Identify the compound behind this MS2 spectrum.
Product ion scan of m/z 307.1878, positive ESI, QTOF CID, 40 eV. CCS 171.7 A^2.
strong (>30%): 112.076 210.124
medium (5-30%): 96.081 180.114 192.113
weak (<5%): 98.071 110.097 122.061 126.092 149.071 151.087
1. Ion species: [M+H]+
2. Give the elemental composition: C14H22N6O2
3. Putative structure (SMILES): CCn1ncnc1CN1CCCC(O)(Cc2nc(C)no2)C1
4. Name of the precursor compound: 1-[(1-ethyl-1H-1,2,4-triazol-5-yl)methyl]-3-[(3-methyl-1,2,4-oxadiazol-5-yl)methyl]piperidin-3-ol
